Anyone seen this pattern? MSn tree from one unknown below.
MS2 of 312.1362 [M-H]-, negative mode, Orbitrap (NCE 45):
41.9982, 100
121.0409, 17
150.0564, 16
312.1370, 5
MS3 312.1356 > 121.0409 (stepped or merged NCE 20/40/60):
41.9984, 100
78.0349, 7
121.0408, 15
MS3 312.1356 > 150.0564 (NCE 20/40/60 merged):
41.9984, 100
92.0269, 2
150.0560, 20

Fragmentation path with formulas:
C17H18N3O3- -(C11H13NO2)-> C6H5N2O-
C17H18N3O3- -(C9H10N2O)-> C8H8NO2-
formula	C17H19N3O3
smiles	COc1cccc(C(=O)NCCCNC(=O)c2ccncc2)c1
name	N-{3-[(3-methoxybenzoyl)amino]propyl}isonicotinamide
